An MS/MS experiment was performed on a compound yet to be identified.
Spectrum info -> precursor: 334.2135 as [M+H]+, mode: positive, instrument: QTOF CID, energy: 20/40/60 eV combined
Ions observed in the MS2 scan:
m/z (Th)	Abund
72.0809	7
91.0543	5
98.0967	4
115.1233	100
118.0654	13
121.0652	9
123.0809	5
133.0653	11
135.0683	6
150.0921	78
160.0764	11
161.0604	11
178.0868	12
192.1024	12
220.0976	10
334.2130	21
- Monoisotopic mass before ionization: 333.2052
- Fragment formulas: 192.1024 C11H14NO2+, 178.0868 C10H12NO2+, 161.0604 C10H9O2+, 160.0764 C10H10NO+, 150.0921 C9H12NO+, 133.0653 C9H9O+, 118.0654 C8H8N+, 115.1233 C6H15N2+
- Assign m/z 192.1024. C11H14NO2+
- Single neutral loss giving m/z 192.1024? C7H14N2O
- Elemental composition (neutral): C18H27N3O3
- how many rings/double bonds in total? 7
- Which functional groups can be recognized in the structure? amide, methoxy, tertiary amine, benzene ring, piperazine
- Title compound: N-[1-(2,4-dimethylpiperazin-1-yl)-3-(3-methoxyphenyl)-1-oxopropan-2-yl]acetamide
- Inferred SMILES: COc1cccc(CC(NC(C)=O)C(=O)N2CCN(C)CC2C)c1
